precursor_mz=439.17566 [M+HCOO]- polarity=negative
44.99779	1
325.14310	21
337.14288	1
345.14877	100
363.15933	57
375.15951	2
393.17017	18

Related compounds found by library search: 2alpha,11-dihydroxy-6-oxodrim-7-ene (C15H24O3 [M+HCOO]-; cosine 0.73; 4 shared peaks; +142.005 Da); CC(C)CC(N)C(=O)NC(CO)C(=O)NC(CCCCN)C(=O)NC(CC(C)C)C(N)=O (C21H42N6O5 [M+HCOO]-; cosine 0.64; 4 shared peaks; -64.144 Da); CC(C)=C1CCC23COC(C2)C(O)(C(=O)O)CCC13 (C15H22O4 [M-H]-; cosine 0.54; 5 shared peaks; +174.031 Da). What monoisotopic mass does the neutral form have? 394.1792. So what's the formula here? C21H27FO6. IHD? 8. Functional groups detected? ketone, alcohol, steroid-type tetracycle. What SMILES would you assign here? CC12C=CC(=O)C=C1CCC1C3CC(O)C(O)(C(=O)CO)C3(C)CC(O)C12F. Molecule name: triamcinolone. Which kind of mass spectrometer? Orbitrap ID-X. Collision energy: 20% (normalized).
